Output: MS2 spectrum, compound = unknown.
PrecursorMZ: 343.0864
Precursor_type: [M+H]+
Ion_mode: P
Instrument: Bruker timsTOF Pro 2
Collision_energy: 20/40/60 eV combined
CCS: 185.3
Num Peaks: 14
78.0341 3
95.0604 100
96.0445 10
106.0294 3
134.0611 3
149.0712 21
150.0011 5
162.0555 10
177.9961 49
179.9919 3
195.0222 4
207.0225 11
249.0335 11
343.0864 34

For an [M+H]+ ion, the uncharged species has mass 343.0864 - 1.0073 = 342.0791 Da.
104 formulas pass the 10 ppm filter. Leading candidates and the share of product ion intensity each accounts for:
C16H14N4O3S +1.4 ppm, 100%
C13H15FN4O4S -2.0 ppm, 100%
C15H16ClFN2O4 +2.5 ppm, 100%
C14H19N2O4PS -3.5 ppm, 99%
C11H15ClN8OS +3.9 ppm, 99%
Tie-break: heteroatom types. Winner C16H14N4O3S (+1.4 ppm, RDBE 12); runner-up C13H15FN4O4S needs more element kinds.
Explained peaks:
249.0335 C11H9N2O3S+, loss of C5H6N2
207.0225 C9H7N2O2S+, loss of C7H8N2O
177.9961 C8H4NO2S+, loss of C8H11N3O
149.0712 C8H9N2O+, loss of C8H6N2O2S
95.0604 C5H7N2+, loss of C11H8N2O3S
Assigned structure O=C(CCNC(=O)c1csc(-c2ccoc2)n1)Nc1ccncc1; molecular formula C16H14N4O3S.
